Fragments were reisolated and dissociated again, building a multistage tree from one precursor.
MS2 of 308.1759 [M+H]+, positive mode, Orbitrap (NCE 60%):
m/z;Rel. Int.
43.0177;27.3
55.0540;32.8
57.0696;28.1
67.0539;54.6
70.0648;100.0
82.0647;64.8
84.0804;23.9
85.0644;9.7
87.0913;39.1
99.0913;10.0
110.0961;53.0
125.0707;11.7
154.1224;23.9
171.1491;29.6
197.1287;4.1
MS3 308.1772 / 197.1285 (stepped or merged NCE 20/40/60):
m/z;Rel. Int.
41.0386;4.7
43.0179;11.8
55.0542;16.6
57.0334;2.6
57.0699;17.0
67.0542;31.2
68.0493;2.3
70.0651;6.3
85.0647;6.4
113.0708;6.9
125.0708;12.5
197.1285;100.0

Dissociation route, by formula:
C16H23FN3O2+, minus C6H6FN gives C10H17N2O2+
{"formula": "C16H22FN3O2", "smiles": "O=C(Nc1ccccc1F)NC1CCN(C2CCOCC2)C1"}
